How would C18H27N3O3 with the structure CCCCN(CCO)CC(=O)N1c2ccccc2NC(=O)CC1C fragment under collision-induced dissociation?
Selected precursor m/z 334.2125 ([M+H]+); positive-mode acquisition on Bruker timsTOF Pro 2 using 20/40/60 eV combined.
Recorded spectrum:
74.060 5 C3H8NO+
88.076 82 C4H10NO+
130.123 90 C7H16NO+
135.092 2 C8H11N2+
334.213 100 C18H28N3O3+
Collision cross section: 180.1
